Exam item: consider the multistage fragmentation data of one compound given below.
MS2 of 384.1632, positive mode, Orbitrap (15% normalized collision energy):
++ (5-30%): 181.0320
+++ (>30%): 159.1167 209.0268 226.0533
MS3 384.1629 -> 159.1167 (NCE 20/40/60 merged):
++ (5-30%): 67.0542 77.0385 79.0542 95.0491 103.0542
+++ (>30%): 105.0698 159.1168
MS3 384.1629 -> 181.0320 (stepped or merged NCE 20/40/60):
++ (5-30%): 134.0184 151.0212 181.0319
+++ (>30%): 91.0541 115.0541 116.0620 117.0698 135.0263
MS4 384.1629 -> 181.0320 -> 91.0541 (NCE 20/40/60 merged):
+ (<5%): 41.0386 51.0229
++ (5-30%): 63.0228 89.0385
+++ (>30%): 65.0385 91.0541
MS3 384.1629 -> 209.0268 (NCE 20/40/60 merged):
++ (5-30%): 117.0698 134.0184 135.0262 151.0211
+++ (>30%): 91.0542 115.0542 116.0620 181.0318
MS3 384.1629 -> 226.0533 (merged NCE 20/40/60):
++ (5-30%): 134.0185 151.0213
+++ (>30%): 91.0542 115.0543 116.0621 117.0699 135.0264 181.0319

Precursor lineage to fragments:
C22H26NO3S+ -(C10H11NO3S)-> C12H15+
C22H26NO3S+ -(C13H17NO)-> C9H9O2S+ -(C2H2O2S)-> C7H7+
C22H26NO3S+ -(C12H17N)-> C10H9O3S+
C22H26NO3S+ -(C12H14)-> C10H12NO3S+
Give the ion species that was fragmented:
[M+H]+
Top-ranked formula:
C22H25NO3S
Q: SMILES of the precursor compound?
Cc1cccc(C2(NC(=O)C3CCS(=O)(=O)c4ccccc43)CCCC2)c1
